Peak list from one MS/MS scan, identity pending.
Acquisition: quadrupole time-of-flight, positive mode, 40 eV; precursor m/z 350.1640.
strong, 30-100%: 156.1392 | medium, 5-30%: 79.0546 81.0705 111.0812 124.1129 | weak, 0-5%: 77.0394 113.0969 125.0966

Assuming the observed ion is [M+H]+, M is 350.1640 - 1.0073 = 349.1567 Da.
Mass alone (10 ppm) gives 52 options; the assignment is C18H24ClN3O2, error +2.9 ppm, RDBE 8.
Breaking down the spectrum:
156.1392 C9H18NO+, loss of C9H7ClN2O
124.1129 C8H14N+, loss of C10H11ClN2O2
111.0812 C7H11O+, loss of C11H14ClN3O
81.0705 C6H9+, loss of C12H16ClN3O2
79.0546 C6H7+, loss of C12H18ClN3O2
These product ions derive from c1(CCN2CCCCC(COC)C2)nc(-c2cccc(Cl)c2)no1, molecular formula C18H24ClN3O2.
